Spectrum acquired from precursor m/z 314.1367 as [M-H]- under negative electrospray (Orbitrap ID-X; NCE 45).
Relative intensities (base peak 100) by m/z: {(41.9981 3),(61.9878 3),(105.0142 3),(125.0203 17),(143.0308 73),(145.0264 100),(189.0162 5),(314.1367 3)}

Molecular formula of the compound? C16H20F3NO2. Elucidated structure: CC(C)(NC(=O)c1ccc(C(F)F)c(F)c1)C1CCOCC1.
